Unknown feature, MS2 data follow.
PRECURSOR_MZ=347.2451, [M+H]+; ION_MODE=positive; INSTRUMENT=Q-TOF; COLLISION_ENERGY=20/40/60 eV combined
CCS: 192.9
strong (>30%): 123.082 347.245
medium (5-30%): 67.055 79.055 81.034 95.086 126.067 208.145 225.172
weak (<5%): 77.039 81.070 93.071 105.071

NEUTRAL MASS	346.2369
PRECURSOR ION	C19H31N4O2+
FRAGMENTS	225.172 C11H21N4O+, 208.145 C11H18N3O+, 126.067 C5H8N3O+, 123.082 C8H11O+, 95.086 C7H11+, 81.034 C5H5O+, 79.055 C6H7+, 67.055 C5H7+
FORMULA	C19H30N4O2
RDBE	7
GROUPS	amide
SMILES	Cn1nc(CC2CCCCC2NC(=O)C=C2CCCCC2)n(C)c1=O
